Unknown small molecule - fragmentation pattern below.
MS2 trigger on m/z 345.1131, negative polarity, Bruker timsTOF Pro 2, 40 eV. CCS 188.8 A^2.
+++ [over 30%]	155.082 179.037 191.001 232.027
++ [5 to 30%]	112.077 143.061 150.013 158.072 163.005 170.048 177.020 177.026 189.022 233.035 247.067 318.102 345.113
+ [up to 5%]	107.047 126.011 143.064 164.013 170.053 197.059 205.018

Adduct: [M-H]-
Formula: C17H19ClN4O2
Smiles: Cc1c(NC(=O)C2CCCC(=O)N2C)cnn1-c1cccc(Cl)c1
